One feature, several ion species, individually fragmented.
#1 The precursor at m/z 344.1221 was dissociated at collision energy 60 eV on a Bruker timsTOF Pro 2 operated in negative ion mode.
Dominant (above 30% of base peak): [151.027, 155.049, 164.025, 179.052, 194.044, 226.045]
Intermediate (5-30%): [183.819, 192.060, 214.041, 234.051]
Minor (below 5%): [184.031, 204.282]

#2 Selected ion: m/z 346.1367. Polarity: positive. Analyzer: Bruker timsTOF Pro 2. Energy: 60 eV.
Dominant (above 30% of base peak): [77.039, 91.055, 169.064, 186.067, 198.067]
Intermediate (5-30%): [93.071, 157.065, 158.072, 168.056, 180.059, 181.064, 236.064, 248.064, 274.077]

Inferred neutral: 345.1294 from 344.1221 as [M-H]-; 345.1294 from 346.1367 as [M+H]+
Formula: C18H17F2N3O2
Fragments: from the [M+H]+ precursor, 248.064 C12H8F2N3O+, 236.064 C11H8F2N3O+
Smiles: C(F)(F)Oc1ccc2ncc(C#N)c(NCC3CC4CCC3O4)c2c1
